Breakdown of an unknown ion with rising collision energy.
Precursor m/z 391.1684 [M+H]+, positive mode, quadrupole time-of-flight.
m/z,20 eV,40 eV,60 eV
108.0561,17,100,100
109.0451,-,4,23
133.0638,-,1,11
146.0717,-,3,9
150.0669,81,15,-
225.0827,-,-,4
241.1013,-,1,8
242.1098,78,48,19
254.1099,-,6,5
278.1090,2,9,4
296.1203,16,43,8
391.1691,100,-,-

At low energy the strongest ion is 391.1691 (C21H20FN6O+), but at high energy 108.0561 (C5H6N3+) outgrows it.
- Formula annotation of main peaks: 296.1203 C17H15FN3O+, 242.1098 C14H13FN3+, 150.0669 C7H8N3O+, 109.0451 C7H6F+, 108.0561 C5H6N3+
- Neutral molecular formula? C21H19FN6O
- SMILES: O=C(CCNc1ncccn1)Nc1ccc2[nH]c(Cc3ccccc3F)nc2c1
